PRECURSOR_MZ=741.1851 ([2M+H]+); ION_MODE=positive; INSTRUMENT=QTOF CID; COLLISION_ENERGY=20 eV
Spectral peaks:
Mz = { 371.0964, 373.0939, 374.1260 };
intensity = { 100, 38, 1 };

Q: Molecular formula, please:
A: C20H16ClFN2O2
Q: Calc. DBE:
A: 13
